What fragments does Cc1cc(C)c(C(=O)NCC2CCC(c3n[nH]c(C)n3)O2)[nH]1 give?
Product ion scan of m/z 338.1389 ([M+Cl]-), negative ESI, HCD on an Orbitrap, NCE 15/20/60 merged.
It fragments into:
high (over 30%): m/z 302.162 [C15H20N5O2-]
mid (5 to 30%): m/z 82.041 [C3H4N3-] / 94.066 [C6H8N-] / 122.072 [C6H8N3-] / 181.109 [C8H13N4O-]
low (up to 5%): m/z 41.998 [CNO-]
